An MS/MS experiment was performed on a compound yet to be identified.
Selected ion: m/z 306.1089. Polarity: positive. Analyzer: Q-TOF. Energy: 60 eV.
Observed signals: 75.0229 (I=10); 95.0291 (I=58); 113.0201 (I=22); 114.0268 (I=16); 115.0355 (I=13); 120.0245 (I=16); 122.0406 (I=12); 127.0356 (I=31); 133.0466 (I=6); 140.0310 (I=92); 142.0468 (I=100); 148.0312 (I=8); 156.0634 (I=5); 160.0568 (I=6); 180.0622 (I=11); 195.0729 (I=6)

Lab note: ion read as [M+H]+, so M = 306.1089 - 1.0073 = 305.1016 Da.
Elemental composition C12H17F2N3O2S (+2.2 ppm, RDBE 5), picked from 45 formulas within 10 ppm.
The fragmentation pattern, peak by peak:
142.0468 C7H6F2N+, loss of C5H12N2O2S
140.0310 C7H4F2N+, loss of C5H14N2O2S
127.0356 C7H5F2+, loss of C5H13N3O2S
113.0201 C6H3F2+, loss of C6H15N3O2S
95.0291 C6H4F+, loss of C6H14FN3O2S
Fragment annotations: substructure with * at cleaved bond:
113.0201 *c1ccc(F)cc1F
All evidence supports C12H17F2N3O2S with the connectivity C1CN(c2ccc(F)cc2F)CC1NS(=O)(=O)N(C)C.
